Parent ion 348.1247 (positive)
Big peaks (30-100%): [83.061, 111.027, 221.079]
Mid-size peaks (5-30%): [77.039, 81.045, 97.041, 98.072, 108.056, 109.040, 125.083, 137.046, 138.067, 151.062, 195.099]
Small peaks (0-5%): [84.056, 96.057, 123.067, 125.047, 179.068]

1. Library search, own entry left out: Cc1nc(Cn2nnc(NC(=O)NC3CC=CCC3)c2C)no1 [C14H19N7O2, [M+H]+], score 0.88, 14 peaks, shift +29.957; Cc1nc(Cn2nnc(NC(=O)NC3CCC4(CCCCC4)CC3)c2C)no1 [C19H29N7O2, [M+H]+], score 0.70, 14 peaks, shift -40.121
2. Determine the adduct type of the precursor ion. [M+H]+
3. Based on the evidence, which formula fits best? C14H17N7O2S
4. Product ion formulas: 221.079 C8H9N6O2+, 195.099 C7H11N6O+, 151.062 C6H7N4O+, 137.046 C5H5N4O+, 111.027 C6H7S+, 98.072 C4H8N3+, 97.041 C4H5N2O+, 81.045 C4H5N2+
5. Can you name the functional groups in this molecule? urea, thiophene
6. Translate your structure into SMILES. Cc1nc(Cn2nnc(NC(=O)NCCc3cccs3)c2C)no1
7. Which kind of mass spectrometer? Bruker timsTOF Pro 2
8. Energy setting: 40 eV
9. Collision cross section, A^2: 180.0
